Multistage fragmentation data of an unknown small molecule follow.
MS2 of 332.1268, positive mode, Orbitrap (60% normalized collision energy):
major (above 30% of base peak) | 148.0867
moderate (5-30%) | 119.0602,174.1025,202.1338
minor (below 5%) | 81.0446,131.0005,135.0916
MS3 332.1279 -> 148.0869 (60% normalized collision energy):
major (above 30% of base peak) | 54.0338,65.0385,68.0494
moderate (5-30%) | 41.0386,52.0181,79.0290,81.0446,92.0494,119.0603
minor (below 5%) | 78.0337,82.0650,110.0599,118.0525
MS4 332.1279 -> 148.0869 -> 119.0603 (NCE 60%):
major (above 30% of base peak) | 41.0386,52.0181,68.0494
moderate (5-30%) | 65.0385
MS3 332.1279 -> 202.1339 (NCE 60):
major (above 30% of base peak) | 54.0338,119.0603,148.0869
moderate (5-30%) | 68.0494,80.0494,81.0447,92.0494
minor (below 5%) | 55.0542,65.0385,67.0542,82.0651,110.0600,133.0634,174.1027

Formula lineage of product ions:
C16H19ClN5O+ -(C8H9ClN2O)-> C8H10N3+ -(CH3N)-> C7H7N2+
C16H19ClN5O+ -(C4H3ClN2O)-> C12H16N3+
Which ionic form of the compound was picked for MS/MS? [M+H]+. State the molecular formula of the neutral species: C16H18ClN5O. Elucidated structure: Clc1cnc(OC2CCN(c3ccnc(C4CC4)n3)CC2)nc1.
